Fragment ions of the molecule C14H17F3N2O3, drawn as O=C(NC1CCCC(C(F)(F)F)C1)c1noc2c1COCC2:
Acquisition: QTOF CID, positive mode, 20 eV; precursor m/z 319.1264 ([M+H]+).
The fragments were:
mass/charge: 96.045; 108.045; 126.055; 131.067; 151.073; 152.035; 169.061; 319.127
RA: 29.4; 9.2; 16.1; 10.6; 15.0; 11.1; 100.0; 54.0
ann: C5H6NO+; C6H6NO+; C6H8NO2+; C7H9F2+; C7H10F3+; C7H6NO3+; C7H9N2O3+; C14H18F3N2O3+
